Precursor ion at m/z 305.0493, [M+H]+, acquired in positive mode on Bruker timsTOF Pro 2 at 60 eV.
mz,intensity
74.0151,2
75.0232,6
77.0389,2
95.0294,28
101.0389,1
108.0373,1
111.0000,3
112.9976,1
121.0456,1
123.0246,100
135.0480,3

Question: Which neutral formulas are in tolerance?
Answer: C15H10ClFN2O2 (+1.8 ppm), C9H11F3O8 (+4.7 ppm), C13H6F6N2 (-4.9 ppm), C18H9ClN2O (+5.5 ppm), C12H10F2O7 (+8.4 ppm); 70 CHNOPSFCl formulas within 10 ppm
Question: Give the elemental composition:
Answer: C15H10ClFN2O2
Question: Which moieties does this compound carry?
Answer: benzene ring, aryl fluoride, aryl chloride
Question: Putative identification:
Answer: 2-[(2-chlorophenoxy)methyl]-5-(2-fluorophenyl)-1,3,4-oxadiazole
Question: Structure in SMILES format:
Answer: Fc1ccccc1-c1nnc(COc2ccccc2Cl)o1
